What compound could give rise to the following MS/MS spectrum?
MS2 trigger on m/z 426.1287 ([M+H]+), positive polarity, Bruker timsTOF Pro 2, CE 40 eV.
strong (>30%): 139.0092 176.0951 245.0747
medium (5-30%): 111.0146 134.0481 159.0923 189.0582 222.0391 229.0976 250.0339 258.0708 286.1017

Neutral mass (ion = [M+H]+): 426.1287 - 1.0073 = 425.1214 Da.
Against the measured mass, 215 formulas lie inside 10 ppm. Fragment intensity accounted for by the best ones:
C15H20N7O6P +0.4 ppm, 100%
C20H14F3N7O +0.5 ppm, 100%
C22H20FN3O3S +1.1 ppm, 100%
The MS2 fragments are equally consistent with C22H20FN3O3S and with C15H20N7O6P; C22H20FN3O3S is the formula (+1.1 ppm, RDBE 14).
The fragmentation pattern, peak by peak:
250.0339 C12H9FNO2S+, loss of C10H12N2O
222.0391 C11H9FNOS+, loss of C11H12N2O2
139.0092 C6H5NOS+, loss of C16H16FN2O2
Here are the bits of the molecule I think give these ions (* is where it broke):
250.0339 *C(=O)c1sc(COc2ccc(F)cc2)nc1C
222.0391 *c1sc(COc2ccc(F)cc2)nc1C
139.0092 *Cc1nc(C)c(C(*)=O)s1
Match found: C22H20FN3O3S / Cc1nc(COc2ccc(F)cc2)sc1C(=O)Nc1ccccc1N1CCCC1=O
